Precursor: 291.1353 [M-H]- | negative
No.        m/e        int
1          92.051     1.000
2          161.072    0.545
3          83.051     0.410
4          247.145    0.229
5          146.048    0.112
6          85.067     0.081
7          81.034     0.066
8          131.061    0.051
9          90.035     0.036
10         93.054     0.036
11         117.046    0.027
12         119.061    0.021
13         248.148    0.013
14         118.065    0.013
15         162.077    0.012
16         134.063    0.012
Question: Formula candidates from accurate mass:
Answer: C15H20N2O4 (+0.9 ppm), C10H21ClN6O2 (+3.9 ppm), C10H20F4N2O3 (+5.4 ppm), C13H17FN6O (-7.6 ppm); 23 CHNOPSFCl formulas within 10 ppm
Question: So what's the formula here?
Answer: C15H20N2O4
Question: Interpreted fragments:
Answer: 247.145 C14H19N2O2-; 161.072 C9H9N2O-; 131.061 C8H7N2-; 92.051 C6H6N-; 90.035 C6H4N-; 85.067 C5H9O-; 83.051 C5H7O-; 81.034 C5H5O-
Question: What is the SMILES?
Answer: Cc1nc(C(=O)NCCOC2CCCC2)ccc1C(=O)O
Question: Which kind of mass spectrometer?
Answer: Bruker timsTOF Pro 2
Question: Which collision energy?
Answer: 40 eV
Question: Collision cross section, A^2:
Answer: 182.1
